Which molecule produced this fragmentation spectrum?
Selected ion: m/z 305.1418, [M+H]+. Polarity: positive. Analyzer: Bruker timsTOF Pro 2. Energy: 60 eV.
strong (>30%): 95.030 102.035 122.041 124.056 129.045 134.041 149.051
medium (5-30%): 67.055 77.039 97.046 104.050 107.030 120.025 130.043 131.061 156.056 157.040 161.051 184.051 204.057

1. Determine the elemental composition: C15H17FN4O2
2. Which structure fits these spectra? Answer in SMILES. O=C(NCC1CC(O)C1)Nc1cnn(-c2ccccc2F)c1
3. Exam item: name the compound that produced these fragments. 1-[1-(2-fluorophenyl)-1H-pyrazol-4-yl]-3-[(3-hydroxycyclobutyl)methyl]urea
